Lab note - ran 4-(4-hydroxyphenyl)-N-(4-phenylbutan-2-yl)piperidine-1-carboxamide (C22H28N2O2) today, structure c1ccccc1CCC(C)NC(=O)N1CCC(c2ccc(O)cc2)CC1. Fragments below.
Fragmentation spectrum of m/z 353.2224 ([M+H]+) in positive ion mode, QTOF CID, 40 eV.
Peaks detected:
178.1235 (999, C11H16NO+), 84.0809 (884, C5H10N+), 107.0497 (590, C7H7O+), 161.0967 (466, C11H13O+), 176.0714 (452, C10H10NO2+), 91.0546 (360, C7H7+), 133.0653 (173, C9H9O+), 204.1022 (135, C12H14NO2+), 147.0808 (129, C10H11O+), 146.0730 (82, C10H10O+)
